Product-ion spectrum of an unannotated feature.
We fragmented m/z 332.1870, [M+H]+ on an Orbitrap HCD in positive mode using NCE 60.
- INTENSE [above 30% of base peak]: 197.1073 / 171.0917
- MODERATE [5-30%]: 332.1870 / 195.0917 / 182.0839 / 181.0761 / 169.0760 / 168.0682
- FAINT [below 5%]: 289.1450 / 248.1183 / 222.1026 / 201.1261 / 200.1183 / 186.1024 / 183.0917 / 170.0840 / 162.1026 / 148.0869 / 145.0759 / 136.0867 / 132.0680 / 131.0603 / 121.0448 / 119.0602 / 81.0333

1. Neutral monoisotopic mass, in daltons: 331.1797
2. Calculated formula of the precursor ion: C20H22N5+
3. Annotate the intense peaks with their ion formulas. 197.1073 C13H13N2+; 171.0917 C11H11N2+; 168.0682 C11H8N2+
4. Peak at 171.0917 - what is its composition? C11H11N2+
5. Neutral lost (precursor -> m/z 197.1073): C7H9N3
6. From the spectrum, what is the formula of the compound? C20H21N5
7. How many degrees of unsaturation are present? 13
8. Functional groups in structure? aniline nitrogen; pyridine; piperidine; pyrimidine
9. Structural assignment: c1cnc2nc(C3CCN(c4ccnc(C5CC5)n4)CC3)ccc2c1
